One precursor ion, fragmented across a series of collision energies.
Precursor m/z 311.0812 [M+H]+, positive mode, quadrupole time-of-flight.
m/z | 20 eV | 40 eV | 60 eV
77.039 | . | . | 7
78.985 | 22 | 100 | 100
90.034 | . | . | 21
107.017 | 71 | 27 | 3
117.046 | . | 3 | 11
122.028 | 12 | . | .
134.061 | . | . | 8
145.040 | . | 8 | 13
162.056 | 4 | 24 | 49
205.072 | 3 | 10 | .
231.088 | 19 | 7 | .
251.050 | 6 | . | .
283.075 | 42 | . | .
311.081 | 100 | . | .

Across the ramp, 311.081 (C12H15N4O4S+) is the base peak at the low end and 78.985 (CH3O2S+) at the high end.
1. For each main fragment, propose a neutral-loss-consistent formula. 231.088 C11H11N4O2+, 107.017 C3H7O2S+, 78.985 CH3O2S+
2. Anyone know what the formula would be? C12H14N4O4S
3. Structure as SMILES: COC(=O)c1ccc(-c2nnn(CCS(C)(=O)=O)n2)cc1
